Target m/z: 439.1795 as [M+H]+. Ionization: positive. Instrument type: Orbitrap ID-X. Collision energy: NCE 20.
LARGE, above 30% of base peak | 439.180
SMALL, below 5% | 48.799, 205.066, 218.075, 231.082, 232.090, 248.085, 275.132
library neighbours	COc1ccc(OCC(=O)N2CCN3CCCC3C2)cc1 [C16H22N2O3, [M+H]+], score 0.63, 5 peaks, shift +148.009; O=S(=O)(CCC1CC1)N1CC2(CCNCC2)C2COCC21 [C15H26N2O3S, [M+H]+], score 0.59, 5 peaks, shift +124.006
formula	C23H26N4O3S
fragments	275.132 C14H19N4S+
smiles	COc1ccc(OCC(=O)N2CCN(c3ccc(-c4nc(C)c(C)s4)cn3)CC2)cc1
name	1-{4-[5-(4,5-DIMETHYL-1,3-THIAZOL-2-YL)PYRIDIN-2-YL]PIPERAZIN-1-YL}-2-(4-METHOXYPHENOXY)ETHAN-1-ONE
